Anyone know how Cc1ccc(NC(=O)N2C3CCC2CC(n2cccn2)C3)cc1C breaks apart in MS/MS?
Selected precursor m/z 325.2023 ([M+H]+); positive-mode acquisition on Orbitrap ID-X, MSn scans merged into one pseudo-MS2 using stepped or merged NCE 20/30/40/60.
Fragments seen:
- 30-100%: 51.0229	65.0385	77.0385	91.0541	93.0698	204.1132
- 5-30%: 63.0228	67.0541	69.0446	95.0491	105.0446	110.0963	178.1338
- 0-5%: 41.0386	53.0386	68.0494	78.0463	95.0603	325.2017
